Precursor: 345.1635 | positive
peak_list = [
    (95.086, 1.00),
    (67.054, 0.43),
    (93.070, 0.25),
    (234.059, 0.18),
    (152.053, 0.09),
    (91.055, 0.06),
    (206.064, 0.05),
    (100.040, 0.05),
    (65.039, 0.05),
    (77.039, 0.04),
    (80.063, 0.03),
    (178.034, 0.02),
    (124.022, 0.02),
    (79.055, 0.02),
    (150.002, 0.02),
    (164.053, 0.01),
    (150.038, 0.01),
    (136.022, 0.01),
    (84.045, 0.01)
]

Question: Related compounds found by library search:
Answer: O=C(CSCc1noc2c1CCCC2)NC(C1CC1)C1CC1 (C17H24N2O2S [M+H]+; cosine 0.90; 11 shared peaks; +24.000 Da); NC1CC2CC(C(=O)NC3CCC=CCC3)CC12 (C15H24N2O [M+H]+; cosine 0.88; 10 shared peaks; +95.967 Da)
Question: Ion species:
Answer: [M+H]+
Question: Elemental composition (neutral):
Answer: C19H24N2O2S
Question: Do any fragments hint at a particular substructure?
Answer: 77.039 = phenyl
Question: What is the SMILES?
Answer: N(C(=O)CCC(=O)N1CCSc2ccccc21)C(C1CC1)C1CC1
Question: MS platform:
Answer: Bruker timsTOF Pro 2
Question: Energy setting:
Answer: 40 eV
Question: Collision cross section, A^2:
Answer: 188.4
